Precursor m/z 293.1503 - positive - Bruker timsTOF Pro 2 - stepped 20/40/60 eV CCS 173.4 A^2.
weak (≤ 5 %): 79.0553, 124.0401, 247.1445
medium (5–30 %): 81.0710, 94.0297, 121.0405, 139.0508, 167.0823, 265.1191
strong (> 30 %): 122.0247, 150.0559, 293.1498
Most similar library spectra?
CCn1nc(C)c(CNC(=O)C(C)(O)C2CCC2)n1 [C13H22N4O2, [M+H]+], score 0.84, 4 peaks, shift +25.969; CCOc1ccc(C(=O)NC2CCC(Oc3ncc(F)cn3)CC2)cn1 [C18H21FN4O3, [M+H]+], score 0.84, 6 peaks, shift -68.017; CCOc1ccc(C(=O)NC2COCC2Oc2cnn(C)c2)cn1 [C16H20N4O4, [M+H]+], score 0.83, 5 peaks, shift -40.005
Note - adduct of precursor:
[M+H]+
Neutral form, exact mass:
292.1423
Possible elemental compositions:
C15H20N2O4 (+2.5 ppm), C18H19F3 (-2.9 ppm), C16H21FN2S (+7.1 ppm), C15H21ClN4 (-8.4 ppm); 24 CHNOPSFCl formulas within 10 ppm
Molecular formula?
C15H20N2O4
Exercise: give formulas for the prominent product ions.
150.0559 C8H8NO2+; 122.0247 C6H4NO2+; 94.0297 C5H4NO+
Structure, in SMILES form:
c1(OCC)ncccc1C(=O)NC1CCC(C(=O)O)CC1
